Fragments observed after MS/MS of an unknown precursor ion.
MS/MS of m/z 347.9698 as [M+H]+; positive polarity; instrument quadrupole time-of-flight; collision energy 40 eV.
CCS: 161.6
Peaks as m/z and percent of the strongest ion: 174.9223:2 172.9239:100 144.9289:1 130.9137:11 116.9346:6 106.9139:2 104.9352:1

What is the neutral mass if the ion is [M+H]+? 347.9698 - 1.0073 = 346.9625 Da.
Allowing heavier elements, C15H10BrNO2S fits at +2.8 ppm (RDBE 11).
Main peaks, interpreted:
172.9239 C5H2BrO2+, loss of C10H9NS
116.9346 C3H2Br+, loss of C12H9NO2S
Observed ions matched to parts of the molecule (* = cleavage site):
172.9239 *C(=O)c1ccoc1Br
Annotation: O=C(Nc1ccccc1-c1cccs1)c1ccoc1Br, C15H10BrNO2S
